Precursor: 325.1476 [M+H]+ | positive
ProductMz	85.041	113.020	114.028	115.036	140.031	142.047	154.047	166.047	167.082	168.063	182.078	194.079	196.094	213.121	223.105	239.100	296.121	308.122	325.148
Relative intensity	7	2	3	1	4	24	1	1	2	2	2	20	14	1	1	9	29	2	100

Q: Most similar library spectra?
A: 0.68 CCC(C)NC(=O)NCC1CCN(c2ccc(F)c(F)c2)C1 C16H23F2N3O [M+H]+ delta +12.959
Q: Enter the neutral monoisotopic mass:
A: 324.1398
Q: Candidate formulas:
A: C17H22ClFN2O (-0.4 ppm), C15H18F2N4O2 (+1.7 ppm), C12H22F2N4O2S (-8.7 ppm), C10H16F4N8 (-9.5 ppm); 44 CHNOPSFCl formulas within 10 ppm
Q: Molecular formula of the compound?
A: C15H18F2N4O2
Q: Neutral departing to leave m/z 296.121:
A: CH3N
Q: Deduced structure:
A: O=C1NCC(C(=O)NCC2CCN(c3ccc(F)c(F)c3)C2)N1
Q: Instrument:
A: Bruker timsTOF Pro 2
Q: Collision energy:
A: 20/40/60 eV combined
Q: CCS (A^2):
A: 174.1
